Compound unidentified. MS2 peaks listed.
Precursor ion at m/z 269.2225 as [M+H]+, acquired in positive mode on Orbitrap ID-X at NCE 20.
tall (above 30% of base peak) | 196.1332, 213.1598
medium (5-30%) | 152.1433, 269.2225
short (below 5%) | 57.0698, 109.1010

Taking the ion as [M+H]+, the neutral mass is 269.2225 - 1.0073 = 268.2152 Da.
Candidate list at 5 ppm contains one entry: C15H28N2O2 (+0.5 ppm, RDBE 3).
Identify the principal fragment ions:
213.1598 C11H21N2O2+, loss of butene (C4H8)
196.1332 C11H18NO2+, loss of C4H11N
152.1433 C10H18N+, loss of C5H11NO2
57.0698 C4H9+, loss of C11H20N2O2; butyl cation
Substructure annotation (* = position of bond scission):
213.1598 *OC(=O)N1CCC2(CCC(N)CC2)CC1
57.0698 *C(C)(C)C
Final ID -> C(C)(C)(C)OC(=O)N1CCC2(CCC(N)CC2)CC1 | C15H28N2O2
